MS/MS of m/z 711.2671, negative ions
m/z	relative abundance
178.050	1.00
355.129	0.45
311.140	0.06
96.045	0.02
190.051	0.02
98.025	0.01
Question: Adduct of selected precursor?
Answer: [2M-H]-
Question: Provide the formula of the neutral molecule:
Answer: C19H20N2O5
Question: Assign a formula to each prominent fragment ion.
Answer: 355.129 C19H19N2O5-, 311.140 C18H19N2O3-, 178.050 C9H8NO3-
Question: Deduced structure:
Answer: Cc1cccc(N2CC(C(=O)NCc3ccc(C(=O)O)o3)CC2=O)c1C
Question: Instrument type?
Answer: Bruker timsTOF Pro 2
Question: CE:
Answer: 40 eV
Question: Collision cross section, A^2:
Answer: 261.2
